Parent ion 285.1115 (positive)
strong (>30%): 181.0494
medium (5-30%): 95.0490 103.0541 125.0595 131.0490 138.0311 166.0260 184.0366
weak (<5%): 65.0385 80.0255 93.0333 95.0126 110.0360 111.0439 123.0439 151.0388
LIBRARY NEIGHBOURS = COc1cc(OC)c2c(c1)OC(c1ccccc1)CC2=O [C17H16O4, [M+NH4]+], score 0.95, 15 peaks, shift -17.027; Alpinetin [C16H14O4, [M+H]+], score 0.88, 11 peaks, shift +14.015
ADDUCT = [M+H]+
NEUTRAL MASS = 284.1049
CANDIDATE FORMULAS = C17H16O4 (-2.2 ppm), C8H18FN4O4P (-2.6 ppm), C8H15F3N6S (+4.0 ppm), C10H21FN2O2S2 (+4.8 ppm); 17 CHNOPSFCl formulas within 5 ppm
FORMULA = C17H16O4
CLASS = Linear 1,3-diarylpropanoids / Chalcones and dihydrochalcones
NP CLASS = Shikimates and Phenylpropanoids; Flavonoids
NAME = Flavokawain b
SMILES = COc1cc(O)c(C(=O)C=Cc2ccccc2)c(OC)c1
REPORTED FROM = Piper methysticum, Piper majusculum, Persicaria ferruginea and others
INSTRUMENT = Orbitrap ID-X
COLLISION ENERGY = 60% (normalized)
